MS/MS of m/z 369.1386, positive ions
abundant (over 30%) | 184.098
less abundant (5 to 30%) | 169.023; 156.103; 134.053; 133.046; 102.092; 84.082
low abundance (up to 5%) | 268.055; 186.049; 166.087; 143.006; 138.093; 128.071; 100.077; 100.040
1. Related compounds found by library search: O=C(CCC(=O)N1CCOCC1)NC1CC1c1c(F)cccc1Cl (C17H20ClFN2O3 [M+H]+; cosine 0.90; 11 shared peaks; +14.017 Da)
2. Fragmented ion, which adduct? [M+H]+
3. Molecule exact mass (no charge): 368.1303
4. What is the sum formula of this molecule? C18H22ClFN2O3
5. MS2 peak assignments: 184.098 C9H14NO3+, 169.023 C9H7ClF+, 156.103 C8H14NO2+
6. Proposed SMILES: O=C(CCC(=O)N1CCC(O)CC1)NC1CC1c1c(F)cccc1Cl
7. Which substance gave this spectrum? N-[(1R,2S)-2-(2-chloro-6-fluorophenyl)cyclopropyl]-4-(4-hydroxypiperidin-1-yl)-4-oxobutanamide
8. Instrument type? Bruker timsTOF Pro 2
9. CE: 40 eV
10. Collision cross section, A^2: 193.5
